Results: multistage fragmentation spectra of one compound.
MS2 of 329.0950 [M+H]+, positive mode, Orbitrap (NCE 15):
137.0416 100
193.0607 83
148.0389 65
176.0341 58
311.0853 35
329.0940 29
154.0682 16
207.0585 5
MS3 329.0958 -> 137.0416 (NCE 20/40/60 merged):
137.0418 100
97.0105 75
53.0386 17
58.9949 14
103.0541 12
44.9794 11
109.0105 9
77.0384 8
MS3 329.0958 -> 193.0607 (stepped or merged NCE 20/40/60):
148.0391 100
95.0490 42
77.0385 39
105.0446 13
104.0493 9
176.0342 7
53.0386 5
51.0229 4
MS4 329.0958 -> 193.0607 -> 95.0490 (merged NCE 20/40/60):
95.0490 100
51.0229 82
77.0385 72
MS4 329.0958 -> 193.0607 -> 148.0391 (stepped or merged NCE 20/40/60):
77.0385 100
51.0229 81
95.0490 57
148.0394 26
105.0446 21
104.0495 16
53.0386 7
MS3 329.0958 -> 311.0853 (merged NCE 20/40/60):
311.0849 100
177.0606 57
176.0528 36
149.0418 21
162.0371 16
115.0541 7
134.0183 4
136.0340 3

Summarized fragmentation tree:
C17H17N2O3S+ -(C9H8N2O3)-> C8H9S+
C17H17N2O3S+ -(C8H8S)-> C9H9N2O3+ -(C3H2N2O2)-> C6H7O+
C17H17N2O3S+ -(C8H8S)-> C9H9N2O3+ -(CH3NO)-> C8H6NO2+
C17H17N2O3S+ -(H2O)-> C17H15N2O2S+
1. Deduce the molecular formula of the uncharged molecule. C17H16N2O3S
2. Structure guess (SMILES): O=C(Cn1c(=O)oc2ccccc21)NCC1(c2ccsc2)CC1
